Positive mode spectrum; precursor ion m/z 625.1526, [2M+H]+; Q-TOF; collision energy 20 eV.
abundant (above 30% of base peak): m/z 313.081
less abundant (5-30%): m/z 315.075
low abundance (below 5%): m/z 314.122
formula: C12H16N4O2S2
